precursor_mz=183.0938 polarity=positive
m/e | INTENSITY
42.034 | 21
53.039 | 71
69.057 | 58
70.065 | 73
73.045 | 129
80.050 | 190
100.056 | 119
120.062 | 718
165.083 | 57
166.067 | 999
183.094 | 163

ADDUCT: [M+H]+
FORMULA: C6H12F2N2O2
FRAGMENTS: 166.067 C6H10F2NO2+, 120.062 C5H8F2N+, 100.056 C5H7FN+
NAME: Eflornithine
SMILES: NCCCC(N)(C(=O)O)C(F)F
INSTRUMENT: Orbitrap ID-X
COLLISION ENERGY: stepped or merged NCE 15/20/60
